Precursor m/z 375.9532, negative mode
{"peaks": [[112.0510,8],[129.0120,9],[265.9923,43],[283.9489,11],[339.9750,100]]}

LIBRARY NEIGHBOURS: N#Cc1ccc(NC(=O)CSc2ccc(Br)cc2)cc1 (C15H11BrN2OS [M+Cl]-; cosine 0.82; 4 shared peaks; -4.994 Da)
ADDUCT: [M+Cl]-
FORMULA: C12H12BrN3O2S
FRAGMENTS: 339.9750 C12H11BrN3O2S-
SMILES: CCc1nnc(SCC(=O)Nc2cccc(Br)c2)o1
NAME: N-(3-bromophenyl)-2-[(5-ethyl-1,3,4-oxadiazol-2-yl)sulfanyl]acetamide
INSTRUMENT: Orbitrap ID-X
COLLISION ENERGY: NCE 20%
